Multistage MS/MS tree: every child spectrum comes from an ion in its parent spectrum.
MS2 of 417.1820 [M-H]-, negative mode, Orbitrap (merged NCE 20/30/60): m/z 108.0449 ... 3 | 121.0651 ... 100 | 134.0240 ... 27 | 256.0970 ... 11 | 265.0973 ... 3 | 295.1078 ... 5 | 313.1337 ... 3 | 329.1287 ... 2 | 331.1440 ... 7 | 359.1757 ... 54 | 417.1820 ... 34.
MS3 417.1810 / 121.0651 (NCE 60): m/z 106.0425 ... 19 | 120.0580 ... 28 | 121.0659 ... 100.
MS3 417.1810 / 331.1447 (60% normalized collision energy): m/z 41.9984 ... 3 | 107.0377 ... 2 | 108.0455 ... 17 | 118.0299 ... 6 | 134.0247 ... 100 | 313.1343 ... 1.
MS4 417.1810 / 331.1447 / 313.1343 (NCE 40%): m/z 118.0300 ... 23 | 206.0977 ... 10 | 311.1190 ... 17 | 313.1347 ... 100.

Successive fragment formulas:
C25H25N2O4-, minus C17H16N2O3 gives C8H9O-
C25H25N2O4-, minus C4H6O2 gives C21H19N2O2-, minus H2O gives C21H17N2O-
FORMULA: C25H26N2O4
SMILES: CCOc1ccccc1NC(=O)c1cccc(NC(=O)COc2c(C)cccc2C)c1
